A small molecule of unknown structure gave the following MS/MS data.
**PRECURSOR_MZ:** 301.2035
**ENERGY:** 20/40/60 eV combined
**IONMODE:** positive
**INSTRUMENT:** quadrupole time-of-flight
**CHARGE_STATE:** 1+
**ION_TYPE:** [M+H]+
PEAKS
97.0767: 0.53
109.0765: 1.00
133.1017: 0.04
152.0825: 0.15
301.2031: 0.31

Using [M+H]+, the arithmetic 301.2035 - 1.0073 gives 300.1962 Da for M.
At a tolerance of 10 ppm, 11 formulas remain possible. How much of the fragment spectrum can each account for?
C14H25FN4O2 +0.2 ppm, 100%
C17H24N4O +4.0 ppm, 100%
C14H28N4OS -7.2 ppm, 100%
C10H21FN10 +9.2 ppm, 91%
Rather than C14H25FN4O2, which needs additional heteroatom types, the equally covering C17H24N4O is selected (+4.0 ppm, RDBE 8).
Fragments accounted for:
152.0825 C7H10N3O+, loss of C10H15N
133.1017 C10H13+, loss of C7H12N4O
109.0765 C6H9N2+, loss of C11H16N2O
97.0767 C5H9N2+, loss of C12H16N2O
Fragment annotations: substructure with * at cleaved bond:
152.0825 *C(=O)NCc1cnn(C)c1C
133.1017 *Cc1cccc(C(C)C)c1
109.0765 *Cc1cnn(C)c1C
97.0767 *c1cnn(C)c1C
Formula C17H24N4O - structure Cc1c(CNC(=O)NCc2cccc(C(C)C)c2)cnn1C.
